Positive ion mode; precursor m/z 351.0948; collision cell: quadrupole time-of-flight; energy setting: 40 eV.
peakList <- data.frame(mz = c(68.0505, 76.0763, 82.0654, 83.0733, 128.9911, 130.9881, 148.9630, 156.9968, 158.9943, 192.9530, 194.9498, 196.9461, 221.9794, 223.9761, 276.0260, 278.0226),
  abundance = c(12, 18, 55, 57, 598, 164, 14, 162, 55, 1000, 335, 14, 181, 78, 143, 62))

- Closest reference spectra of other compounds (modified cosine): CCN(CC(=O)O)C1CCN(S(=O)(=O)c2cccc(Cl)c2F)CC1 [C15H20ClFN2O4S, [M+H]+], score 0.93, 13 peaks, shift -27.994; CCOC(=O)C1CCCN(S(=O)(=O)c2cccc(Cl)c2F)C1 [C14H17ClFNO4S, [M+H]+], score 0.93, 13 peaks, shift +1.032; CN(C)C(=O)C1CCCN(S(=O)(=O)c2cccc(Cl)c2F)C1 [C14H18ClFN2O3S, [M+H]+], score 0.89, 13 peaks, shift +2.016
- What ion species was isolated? [M+H]+
- Which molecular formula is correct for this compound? C14H20ClFN2O3S
- Write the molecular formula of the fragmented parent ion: C14H21ClFN2O3S+
- Resolved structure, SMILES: C(O)CN(C)C1CCN(S(=O)(=O)c2ccc(F)c(Cl)c2)CC1
